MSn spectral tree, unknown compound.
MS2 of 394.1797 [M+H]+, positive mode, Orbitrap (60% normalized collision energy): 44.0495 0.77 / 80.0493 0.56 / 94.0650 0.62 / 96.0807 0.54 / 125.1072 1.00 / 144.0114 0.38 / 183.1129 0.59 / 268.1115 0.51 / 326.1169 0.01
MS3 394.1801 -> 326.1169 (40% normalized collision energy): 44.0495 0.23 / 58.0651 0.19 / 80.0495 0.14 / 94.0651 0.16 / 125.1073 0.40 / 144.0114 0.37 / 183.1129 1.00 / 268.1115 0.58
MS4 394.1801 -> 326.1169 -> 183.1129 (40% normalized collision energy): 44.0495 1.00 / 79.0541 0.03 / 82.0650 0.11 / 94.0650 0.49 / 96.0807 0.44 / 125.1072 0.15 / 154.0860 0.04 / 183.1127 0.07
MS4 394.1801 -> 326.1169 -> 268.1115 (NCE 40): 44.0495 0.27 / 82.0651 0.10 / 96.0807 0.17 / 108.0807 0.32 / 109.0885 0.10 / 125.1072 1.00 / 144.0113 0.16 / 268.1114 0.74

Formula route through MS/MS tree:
C19H28N3O4S+ -(C5H8)-> C14H20N3O4S+ -(C5H5NO2S)-> C9H15N2O2+
C19H28N3O4S+ -(C5H8)-> C14H20N3O4S+ -(C2H2O2)-> C12H18N3O2S+
Formula	C19H27N3O4S
Smiles	C1CCC(OCC(=O)N2CC3CN(S(=O)(=O)c4cccnc4)CC3(C)C2)C1
